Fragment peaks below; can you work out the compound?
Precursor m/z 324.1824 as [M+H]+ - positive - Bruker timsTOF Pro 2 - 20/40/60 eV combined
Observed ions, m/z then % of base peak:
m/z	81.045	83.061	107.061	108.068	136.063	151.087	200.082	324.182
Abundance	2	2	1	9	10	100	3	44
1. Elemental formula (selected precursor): C18H22N5O+
2. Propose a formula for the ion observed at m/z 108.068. C6H8N2+
3. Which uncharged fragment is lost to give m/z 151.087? C10H11N3
4. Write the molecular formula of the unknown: C18H21N5O
5. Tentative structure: c1ccccc1-n1ncc(C)c1NC(=O)c1cc(C(C)C)n(C)n1
